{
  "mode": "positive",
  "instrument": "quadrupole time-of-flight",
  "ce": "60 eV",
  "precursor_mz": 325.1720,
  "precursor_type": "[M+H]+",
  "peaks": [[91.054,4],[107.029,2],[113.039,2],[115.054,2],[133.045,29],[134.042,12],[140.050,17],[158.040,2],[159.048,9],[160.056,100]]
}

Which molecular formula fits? C20H21FN2O. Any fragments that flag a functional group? 91.054 = benzyl/tropylium. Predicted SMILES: CN(Cc1cc(F)cc2cccnc12)CC(O)Cc1ccccc1. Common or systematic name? 1-{[(6-fluoroquinolin-8-yl)methyl](methyl)amino}-3-phenylpropan-2-ol.
